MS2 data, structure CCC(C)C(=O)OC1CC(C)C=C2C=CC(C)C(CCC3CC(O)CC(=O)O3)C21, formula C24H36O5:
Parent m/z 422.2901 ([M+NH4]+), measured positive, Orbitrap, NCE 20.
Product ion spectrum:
5–30 %: 303.1964 / 201.1644
> 30 %: 199.1487 / 285.1858 / 243.1751 / 225.1646 / 173.1331 / 267.1750
